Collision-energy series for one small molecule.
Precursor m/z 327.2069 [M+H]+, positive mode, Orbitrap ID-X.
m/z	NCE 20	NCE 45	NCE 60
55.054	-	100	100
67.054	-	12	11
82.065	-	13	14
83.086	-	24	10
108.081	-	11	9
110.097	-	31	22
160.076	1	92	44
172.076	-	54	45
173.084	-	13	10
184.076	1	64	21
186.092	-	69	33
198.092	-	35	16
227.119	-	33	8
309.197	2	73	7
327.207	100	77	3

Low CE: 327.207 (C20H27N2O2+) most intense. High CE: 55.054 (C4H7+) most intense.
Question: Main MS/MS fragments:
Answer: 309.197 C20H25N2O+; 227.119 C14H15N2O+; 198.092 C13H12NO+; 186.092 C12H12NO+; 184.076 C12H10NO+; 173.084 C11H11NO+; 172.076 C11H10NO+; 160.076 C10H10NO+
Question: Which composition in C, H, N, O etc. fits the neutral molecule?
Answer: C20H26N2O2
Question: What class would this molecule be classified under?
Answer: Alkaloids and derivatives > Cinchona alkaloids
Question: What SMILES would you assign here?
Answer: CCC1CN2CCC1CC2C(O)c1ccnc2ccc(OC)cc12
